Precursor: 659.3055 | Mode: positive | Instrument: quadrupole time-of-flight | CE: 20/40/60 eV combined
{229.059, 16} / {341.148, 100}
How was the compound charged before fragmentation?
[2M+Na]+
Which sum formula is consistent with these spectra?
C17H22N2O4
Identify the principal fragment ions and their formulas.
341.148 C17H22N2NaO4+, 229.059 C10H10N2NaO3+
What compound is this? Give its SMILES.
COC1CCCCC1OC(=O)c1cccc(N2CCNC2=O)c1
